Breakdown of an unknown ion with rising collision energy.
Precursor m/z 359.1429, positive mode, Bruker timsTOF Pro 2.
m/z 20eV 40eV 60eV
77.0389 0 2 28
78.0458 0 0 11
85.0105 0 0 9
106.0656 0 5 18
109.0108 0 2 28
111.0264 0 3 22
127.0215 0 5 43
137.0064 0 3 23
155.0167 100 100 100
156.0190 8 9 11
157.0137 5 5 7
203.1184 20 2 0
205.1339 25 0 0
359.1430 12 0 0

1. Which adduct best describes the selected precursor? [M+H]+
2. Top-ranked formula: C19H22N2O3S
3. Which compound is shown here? 4-{[ethyl(2-oxo-1-phenylpyrrolidin-3-yl)amino]methyl}-5-methylthiophene-2-carboxylic acid
4. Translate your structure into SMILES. C(C)N(Cc1cc(C(=O)O)sc1C)C1CCN(c2ccccc2)C1=O
